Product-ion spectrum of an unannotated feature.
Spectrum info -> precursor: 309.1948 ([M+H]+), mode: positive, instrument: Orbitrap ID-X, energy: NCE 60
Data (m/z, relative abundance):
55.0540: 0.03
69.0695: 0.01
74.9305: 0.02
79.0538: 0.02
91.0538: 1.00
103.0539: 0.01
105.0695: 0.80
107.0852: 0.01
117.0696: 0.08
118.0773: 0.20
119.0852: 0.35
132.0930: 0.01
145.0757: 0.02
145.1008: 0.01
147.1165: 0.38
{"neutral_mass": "308.1889", "precursor_ion": "C20H25N2O+", "fragments": "147.1165 C11H15+; 119.0852 C9H11+; 118.0773 C9H10+; 105.0695 C8H9+; 91.0538 C7H7+", "formula": "C20H24N2O", "groups": "alcohol; benzene ring; imidazole", "smiles": "CCC(C)c1ccc(Cn2c(C(C)O)nc3ccccc32)cc1"}
